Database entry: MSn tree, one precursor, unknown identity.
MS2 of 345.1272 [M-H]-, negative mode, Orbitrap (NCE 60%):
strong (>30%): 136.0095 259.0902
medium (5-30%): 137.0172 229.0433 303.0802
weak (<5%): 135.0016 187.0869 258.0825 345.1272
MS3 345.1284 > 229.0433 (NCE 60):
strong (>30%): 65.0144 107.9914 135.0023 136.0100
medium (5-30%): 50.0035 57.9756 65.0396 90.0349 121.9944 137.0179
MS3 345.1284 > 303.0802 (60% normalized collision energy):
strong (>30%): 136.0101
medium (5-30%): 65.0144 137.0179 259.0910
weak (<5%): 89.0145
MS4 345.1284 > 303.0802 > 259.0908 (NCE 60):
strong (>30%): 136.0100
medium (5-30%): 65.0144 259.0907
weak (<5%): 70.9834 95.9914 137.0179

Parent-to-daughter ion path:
C18H21N2O3S- -(C6H12O2)-> C12H9N2OS-
C18H21N2O3S- -(C3H6)-> C15H15N2O3S- -(CO2)-> C14H15N2OS-
{"formula": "C18H22N2O3S", "smiles": "Cc1c(C(=O)OC(C)C)sc(NC(=O)C2CC3CCC2C3)c1C#N"}
